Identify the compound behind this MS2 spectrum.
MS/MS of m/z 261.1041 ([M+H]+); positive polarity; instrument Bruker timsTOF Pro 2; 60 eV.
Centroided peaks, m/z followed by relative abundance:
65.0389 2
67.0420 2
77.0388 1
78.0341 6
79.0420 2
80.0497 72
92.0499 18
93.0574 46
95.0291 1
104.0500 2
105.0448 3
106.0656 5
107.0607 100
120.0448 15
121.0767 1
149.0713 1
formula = C14H13FN2O2
smiles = O=C(COc1ccc(F)cc1)NCc1cccnc1
